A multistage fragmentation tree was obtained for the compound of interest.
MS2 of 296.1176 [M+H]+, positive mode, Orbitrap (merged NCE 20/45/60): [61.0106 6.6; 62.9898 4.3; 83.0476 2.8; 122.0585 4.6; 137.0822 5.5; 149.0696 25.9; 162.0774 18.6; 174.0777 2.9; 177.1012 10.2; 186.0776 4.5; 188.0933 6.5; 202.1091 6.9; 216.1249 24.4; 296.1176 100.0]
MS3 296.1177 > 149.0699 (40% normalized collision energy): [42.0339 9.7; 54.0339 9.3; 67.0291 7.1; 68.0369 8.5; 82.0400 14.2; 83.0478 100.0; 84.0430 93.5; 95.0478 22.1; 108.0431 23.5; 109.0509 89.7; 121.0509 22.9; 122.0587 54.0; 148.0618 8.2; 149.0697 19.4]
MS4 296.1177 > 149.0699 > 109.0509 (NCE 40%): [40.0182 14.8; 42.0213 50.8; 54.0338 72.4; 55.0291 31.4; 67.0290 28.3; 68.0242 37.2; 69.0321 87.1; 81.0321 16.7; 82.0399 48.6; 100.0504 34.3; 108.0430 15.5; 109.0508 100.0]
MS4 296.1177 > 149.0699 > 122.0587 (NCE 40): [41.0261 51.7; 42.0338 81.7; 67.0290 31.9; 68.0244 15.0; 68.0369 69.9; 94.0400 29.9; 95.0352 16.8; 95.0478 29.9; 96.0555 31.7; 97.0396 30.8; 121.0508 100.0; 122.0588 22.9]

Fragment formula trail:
C12H18N5O2S+ -(C6H11O2S)-> C6H7N5+ -(C2H2N)-> C4H5N4+
C12H18N5O2S+ -(C6H11O2S)-> C6H7N5+ -(CHN)-> C5H6N4+
Based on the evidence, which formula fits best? C12H17N5O2S
Predicted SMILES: CCCc1cc(N2CC(S(C)(=O)=O)C2)n2ncnc2n1
